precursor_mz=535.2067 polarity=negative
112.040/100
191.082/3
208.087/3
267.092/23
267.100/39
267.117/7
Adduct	[2M-H]-
Formula	C12H16N2O5
Fragments	267.100 C12H15N2O5-; 112.040 C5H6NO2-
Rdbe	6
Groups	carboxylic acid; amide; methoxy; piperidine
Smiles	COCc1cc(C(=O)N2CCCCC2C(=O)O)no1
Name	(2R)-1-[5-(methoxymethyl)-1,2-oxazole-3-carbonyl]piperidine-2-carboxylic acid
Instrument	Bruker timsTOF Pro 2
Collision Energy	40 eV
Ccs	220.8
